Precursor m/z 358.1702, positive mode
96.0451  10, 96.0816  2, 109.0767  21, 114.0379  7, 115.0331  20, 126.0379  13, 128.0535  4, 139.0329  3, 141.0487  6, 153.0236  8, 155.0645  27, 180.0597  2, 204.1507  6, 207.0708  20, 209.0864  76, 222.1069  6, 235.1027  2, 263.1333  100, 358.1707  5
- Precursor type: [M+H]+
- Which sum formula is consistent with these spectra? C18H23N5OS
- State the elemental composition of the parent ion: C18H24N5OS+
- Major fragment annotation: 263.1333 C13H19N4S+; 222.1069 C11H16N3S+; 209.0864 C9H13N4S+; 207.0708 C9H11N4S+; 153.0236 C5H5N4S+; 96.0451 C5H6NO+
- Neutral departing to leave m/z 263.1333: C5H5NO
- Predicted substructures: pyridine; piperidine; imidazole
- What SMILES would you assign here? c1cccnc1OC1CCN(c2nn3cc(C(C)(C)C)nc3s2)CC1
- Instrument: Bruker timsTOF Pro 2
- Collision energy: 40 eV
- Collision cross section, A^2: 195.3
